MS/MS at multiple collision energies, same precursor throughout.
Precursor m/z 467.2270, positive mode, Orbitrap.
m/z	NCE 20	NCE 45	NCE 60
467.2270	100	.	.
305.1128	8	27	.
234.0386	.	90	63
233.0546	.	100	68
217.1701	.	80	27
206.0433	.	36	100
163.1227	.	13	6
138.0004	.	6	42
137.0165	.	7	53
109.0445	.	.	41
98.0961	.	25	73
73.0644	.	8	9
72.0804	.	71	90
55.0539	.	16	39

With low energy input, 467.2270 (C26H32FN4OS+) is the prominent product ion; with high energy input, 206.0433 (C11H9FNS+) is.
Q: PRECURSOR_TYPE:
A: [M+H]+
Q: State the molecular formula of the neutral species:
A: C26H31FN4OS
Q: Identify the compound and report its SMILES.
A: O=C(Cc1csc(Cc2ccc(F)cc2)n1)NCCCCN1CCN(c2ccccc2)CC1
